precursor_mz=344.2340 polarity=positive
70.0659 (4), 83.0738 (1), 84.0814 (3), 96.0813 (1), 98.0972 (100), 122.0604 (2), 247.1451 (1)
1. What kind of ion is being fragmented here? [M+H]+
2. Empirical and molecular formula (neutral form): C20H29N3O2
3. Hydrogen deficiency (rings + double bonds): 8
4. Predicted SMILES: C#CC(NC(=O)NCc1ccc(OC2CCN(C)CC2)cc1)C(C)C
5. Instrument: Bruker timsTOF Pro 2
6. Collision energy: 60 eV
7. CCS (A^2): 201.1
